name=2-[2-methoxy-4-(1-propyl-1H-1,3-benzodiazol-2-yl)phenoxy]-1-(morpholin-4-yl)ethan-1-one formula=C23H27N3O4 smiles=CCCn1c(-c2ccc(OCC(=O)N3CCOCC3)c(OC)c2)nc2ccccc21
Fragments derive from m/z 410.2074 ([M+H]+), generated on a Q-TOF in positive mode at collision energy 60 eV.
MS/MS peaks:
STRONG [> 30 %]: 239.0819 [C14H11N2O2+]; 281.1288 [C17H17N2O2+]
MEDIUM [5–30 %]: 182.0843; 210.0786; 211.0869 [C13H11N2O+]; 226.0731; 237.0661 [C14H9N2O2+]; 241.0939; 252.1251; 253.1330 [C16H17N2O+]
WEAK [≤ 5 %]: 100.0761 [C5H10NO+]; 181.0766; 193.0766 [C13H9N2+]; 194.0837 [C13H10N2+]; 209.0715 [C13H9N2O+]; 209.1077 [C14H13N2+]; 223.0874 [C14H11N2O+]; 236.1306; 253.0971 [C15H13N2O2+]; 283.1398
